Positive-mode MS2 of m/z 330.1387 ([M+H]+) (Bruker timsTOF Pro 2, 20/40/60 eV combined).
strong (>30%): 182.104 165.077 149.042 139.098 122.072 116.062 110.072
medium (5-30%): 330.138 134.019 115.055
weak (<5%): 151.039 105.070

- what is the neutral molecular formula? C16H19N5OS
- Tentative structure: O=C(NCc1nnc2n1CCC2)NC1CCSc2ccccc21
